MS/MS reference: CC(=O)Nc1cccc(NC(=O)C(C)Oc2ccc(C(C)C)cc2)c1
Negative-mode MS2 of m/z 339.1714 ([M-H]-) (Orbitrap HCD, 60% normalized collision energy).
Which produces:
m/z:107.0612, ab:0.03, id:C6H7N2- / m/z:108.0452, ab:0.06 / m/z:119.0500, ab:0.06, id:C8H7O- / m/z:119.0609, ab:0.04, id:C7H7N2- / m/z:135.0813, ab:1.00, id:C9H11O- / m/z:146.0483, ab:0.06, id:C8H6N2O- / m/z:149.0721, ab:0.02, id:C8H9N2O- / m/z:150.0558, ab:0.05 / m/z:161.0718, ab:0.12, id:C9H9N2O- / m/z:203.0824, ab:0.03, id:C11H11N2O2- / m/z:225.1399, ab:0.24 / m/z:267.1507, ab:0.09, id:C17H19N2O-
